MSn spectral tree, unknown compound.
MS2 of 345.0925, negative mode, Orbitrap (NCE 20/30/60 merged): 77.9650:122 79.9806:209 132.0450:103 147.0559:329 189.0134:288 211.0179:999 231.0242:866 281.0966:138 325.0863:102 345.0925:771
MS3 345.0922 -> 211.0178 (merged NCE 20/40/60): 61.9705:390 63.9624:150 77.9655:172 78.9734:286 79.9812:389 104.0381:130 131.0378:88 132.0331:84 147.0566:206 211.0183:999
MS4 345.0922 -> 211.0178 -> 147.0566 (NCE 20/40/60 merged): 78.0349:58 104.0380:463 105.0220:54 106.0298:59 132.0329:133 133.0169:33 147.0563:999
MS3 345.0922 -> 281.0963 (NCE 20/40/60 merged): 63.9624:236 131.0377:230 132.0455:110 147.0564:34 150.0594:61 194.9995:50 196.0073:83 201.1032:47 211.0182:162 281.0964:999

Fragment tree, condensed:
C14H18FN2O5S- -(C6H11FO2)-> C8H7N2O3S-
C14H18FN2O5S- -(CHFO2)-> C13H17N2O3S-
State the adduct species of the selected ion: [M-H]-
Elemental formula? C14H19FN2O5S
Identify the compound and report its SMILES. c1(S(=O)(=O)NC(C)(C)CCC(=O)O)ccc(F)c(NC(C)=O)c1
